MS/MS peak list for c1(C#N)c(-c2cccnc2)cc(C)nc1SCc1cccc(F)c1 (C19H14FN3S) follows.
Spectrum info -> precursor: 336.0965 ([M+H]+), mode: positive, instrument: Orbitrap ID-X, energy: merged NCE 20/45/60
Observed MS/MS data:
336.096:999[C19H15FN3S+] 227.051:745[C12H9N3S+] 183.079:221 226.043:181[C12H8N3S+] 182.071:168[C11H8N3+] 212.028:138[C11H6N3S+] 109.045:94[C7H6F+] 303.117:85 302.109:61 169.076:48[C11H9N2+] 181.076:27
